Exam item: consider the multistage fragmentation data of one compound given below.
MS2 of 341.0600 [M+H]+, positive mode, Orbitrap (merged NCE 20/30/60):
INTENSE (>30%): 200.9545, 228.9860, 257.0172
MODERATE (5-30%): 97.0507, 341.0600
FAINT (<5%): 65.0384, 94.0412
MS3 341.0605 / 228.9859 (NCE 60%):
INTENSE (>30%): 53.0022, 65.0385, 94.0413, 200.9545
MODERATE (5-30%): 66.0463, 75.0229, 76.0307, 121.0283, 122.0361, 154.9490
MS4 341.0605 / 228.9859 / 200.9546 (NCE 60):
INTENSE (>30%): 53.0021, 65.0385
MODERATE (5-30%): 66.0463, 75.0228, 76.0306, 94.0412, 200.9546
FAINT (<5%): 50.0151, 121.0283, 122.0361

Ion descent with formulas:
C13H18BrN4O2+, minus C4H8N4 gives C9H10BrO2+, minus C2H4 gives C7H6BrO2+
FORMULA	C13H17BrN4O2
SMILES	CCOc1cc(CNc2ncn[nH]2)cc(Br)c1OCC
